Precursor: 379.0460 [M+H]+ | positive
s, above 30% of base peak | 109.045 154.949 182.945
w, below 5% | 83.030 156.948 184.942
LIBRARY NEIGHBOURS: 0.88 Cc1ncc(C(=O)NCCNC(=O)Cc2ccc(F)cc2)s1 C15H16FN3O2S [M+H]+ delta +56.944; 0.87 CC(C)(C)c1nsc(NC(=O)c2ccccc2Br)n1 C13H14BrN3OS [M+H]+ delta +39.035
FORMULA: C17H16BrFN2O2
FRAGMENTS: 154.949 C6H4Br+; 109.045 C7H6F+
GROUPS: amide; benzene ring; aryl fluoride; aryl bromide
NAME: 3-[(4-bromophenyl)formamido]-N-[(4-fluorophenyl)methyl]propanamide
SMILES: O=C(CCNC(=O)c1ccc(Br)cc1)NCc1ccc(F)cc1
INSTRUMENT: Bruker timsTOF Pro 2
COLLISION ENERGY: 60 eV
CCS: 188.4
